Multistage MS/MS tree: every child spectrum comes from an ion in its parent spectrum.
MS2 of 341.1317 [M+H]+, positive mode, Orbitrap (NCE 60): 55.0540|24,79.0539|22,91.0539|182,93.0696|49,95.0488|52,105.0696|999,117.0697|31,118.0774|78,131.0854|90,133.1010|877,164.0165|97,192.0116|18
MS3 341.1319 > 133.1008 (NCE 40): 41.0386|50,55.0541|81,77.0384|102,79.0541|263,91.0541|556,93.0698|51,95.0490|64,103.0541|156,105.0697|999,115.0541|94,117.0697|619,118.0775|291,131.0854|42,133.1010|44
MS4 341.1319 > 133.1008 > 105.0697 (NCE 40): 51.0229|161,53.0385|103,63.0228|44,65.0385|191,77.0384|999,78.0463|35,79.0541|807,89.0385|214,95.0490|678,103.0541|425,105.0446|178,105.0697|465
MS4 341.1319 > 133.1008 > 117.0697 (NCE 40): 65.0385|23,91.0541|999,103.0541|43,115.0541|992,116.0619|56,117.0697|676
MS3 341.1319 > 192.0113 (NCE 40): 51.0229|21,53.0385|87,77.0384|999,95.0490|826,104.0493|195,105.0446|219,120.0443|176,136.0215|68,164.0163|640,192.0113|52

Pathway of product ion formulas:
C19H21N2O2S+ -(C9H8N2O2S)-> C10H13+ -(C2H4)-> C8H9+
C19H21N2O2S+ -(C9H8N2O2S)-> C10H13+ -(CH4)-> C9H9+
C19H21N2O2S+ -(C10H15N)-> C9H6NO2S+
Molecular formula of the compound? C19H20N2O2S
What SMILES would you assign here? CC(C)c1ccc(CNC(=O)CSc2nc3ccccc3o2)cc1
